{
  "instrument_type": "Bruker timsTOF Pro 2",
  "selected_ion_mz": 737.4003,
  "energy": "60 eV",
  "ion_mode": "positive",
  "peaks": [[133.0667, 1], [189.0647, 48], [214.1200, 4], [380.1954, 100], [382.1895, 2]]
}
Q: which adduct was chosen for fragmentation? [2M+Na]+. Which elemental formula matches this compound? C20H27N3O3. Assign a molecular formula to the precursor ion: C40H54N6NaO6+. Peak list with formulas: 380.1954 C20H27N3NaO3+, 214.1200 C12H17NNaO+, 189.0647 C10H9N2O2+. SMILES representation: C1CC1N1CCC(NC(=O)N2CCCC2Cc2ccc(OC)cc2)C1=O. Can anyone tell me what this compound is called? N-(1-cyclopropyl-2-oxopyrrolidin-3-yl)-2-[(4-methoxyphenyl)methyl]pyrrolidine-1-carboxamide.
